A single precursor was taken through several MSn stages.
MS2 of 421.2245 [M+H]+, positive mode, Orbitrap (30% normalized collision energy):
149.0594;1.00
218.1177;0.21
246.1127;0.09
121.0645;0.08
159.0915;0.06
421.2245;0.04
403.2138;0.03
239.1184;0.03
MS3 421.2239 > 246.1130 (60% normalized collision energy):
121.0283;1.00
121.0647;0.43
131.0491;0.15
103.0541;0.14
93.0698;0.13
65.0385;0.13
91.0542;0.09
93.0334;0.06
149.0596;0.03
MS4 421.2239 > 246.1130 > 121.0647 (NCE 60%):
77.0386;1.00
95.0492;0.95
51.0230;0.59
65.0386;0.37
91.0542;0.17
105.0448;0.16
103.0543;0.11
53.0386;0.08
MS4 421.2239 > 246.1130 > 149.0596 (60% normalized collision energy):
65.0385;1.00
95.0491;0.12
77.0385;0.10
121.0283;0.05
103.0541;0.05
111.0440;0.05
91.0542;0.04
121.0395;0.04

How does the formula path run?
C24H29N4O3+ -(C10H13N3)-> C14H16NO3+ -(C6H7NO2)-> C8H9O+
C24H29N4O3+ -(C10H13N3)-> C14H16NO3+ -(C5H7NO)-> C9H9O2+
- Which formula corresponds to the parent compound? C24H28N4O3
- Compound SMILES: CCOc1ccccc1C(=O)N1CCCC1C(=O)NCc1nc2ccccc2n1CC
